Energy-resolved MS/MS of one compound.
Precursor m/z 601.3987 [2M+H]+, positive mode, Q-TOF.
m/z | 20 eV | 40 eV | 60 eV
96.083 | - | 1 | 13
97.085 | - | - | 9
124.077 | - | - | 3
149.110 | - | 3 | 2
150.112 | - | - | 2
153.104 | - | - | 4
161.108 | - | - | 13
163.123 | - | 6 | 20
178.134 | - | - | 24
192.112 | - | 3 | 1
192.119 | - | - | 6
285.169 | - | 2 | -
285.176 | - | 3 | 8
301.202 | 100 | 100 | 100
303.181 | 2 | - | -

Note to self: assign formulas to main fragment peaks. 301.202 C17H25N4O+; 178.134 C10H16N3+; 163.123 C10H15N2+; 161.108 C10H13N2+; 96.083 C6H10N+. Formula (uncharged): C17H24N4O. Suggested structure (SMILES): CN(C)c1nccc2c1CN(C(=O)C13CCC1CNC3)CC2.
